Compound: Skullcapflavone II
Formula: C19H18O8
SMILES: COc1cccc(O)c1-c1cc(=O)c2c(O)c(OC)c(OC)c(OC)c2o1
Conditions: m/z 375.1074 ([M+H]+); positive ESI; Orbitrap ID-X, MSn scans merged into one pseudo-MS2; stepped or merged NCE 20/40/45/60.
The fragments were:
mz,intensity,formula
375.1073,999,C19H19O8+
345.0606,487,C17H13O8+
197.0084,275,
169.0134,190,
327.0502,165,C17H11O7+
215.0191,146,
227.0553,78,
121.0649,65,
